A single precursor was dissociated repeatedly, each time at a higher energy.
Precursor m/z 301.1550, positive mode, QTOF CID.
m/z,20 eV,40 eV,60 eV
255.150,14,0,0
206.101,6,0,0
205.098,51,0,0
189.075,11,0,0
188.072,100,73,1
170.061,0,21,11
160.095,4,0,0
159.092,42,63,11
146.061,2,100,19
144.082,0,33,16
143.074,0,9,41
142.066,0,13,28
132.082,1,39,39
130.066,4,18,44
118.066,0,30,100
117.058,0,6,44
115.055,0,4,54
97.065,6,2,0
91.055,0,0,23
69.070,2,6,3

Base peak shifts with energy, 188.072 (C11H10NO2+) first, then 118.066 (C8H8N+) at the top of the ramp.
Q: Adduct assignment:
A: [M+H]+
Q: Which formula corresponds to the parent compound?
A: C17H20N2O3
Q: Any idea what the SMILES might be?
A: O=C(NC(Cc1c[nH]c2ccccc12)C(=O)O)C1CCCC1
